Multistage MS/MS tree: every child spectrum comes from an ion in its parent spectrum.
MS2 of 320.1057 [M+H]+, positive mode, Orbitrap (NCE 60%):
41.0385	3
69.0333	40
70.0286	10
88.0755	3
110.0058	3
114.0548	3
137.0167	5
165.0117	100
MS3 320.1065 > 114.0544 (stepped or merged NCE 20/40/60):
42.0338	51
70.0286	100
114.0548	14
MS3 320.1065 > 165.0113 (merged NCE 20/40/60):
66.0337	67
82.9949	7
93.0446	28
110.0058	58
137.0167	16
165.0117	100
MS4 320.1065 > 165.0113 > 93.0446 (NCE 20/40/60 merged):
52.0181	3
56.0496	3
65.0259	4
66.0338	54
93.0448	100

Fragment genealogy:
C15H18N3O3S+ -(C10H10N2OS)-> C5H8NO2+
C15H18N3O3S+ -(C8H13NO2)-> C7H5N2OS+
Which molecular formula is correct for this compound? C15H17N3O3S. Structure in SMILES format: Cc1c(C(=O)N2CCOCC2)sc(NC(=O)C2CC2)c1C#N.
